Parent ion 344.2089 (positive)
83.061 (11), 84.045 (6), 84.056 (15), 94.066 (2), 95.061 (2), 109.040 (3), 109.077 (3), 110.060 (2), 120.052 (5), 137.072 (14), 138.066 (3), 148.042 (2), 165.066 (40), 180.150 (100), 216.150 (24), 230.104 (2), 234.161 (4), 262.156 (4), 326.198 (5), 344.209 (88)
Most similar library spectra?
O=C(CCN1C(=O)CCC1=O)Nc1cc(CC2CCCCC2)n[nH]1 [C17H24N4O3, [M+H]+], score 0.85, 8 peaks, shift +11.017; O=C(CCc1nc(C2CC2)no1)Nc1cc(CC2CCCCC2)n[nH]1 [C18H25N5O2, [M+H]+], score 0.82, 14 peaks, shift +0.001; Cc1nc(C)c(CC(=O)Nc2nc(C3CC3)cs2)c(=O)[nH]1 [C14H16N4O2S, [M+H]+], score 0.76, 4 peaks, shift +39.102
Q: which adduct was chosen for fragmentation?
[M+H]+
MONOISOTOPIC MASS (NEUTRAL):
343.2008
Which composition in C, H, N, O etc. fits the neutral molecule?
C18H25N5O2
Q: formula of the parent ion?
C18H26N5O2+
Annotate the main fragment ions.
216.150 C13H18N3+, 180.150 C10H18N3+, 165.066 C8H9N2O2+
Moieties:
amide; pyrazole
Report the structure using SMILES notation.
O=C(CCc1nc(C2CC2)no1)Nc1cc(C2CCCCCC2)[nH]n1
MS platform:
Bruker timsTOF Pro 2
Energy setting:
stepped 20/40/60 eV
Collision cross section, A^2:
191.6
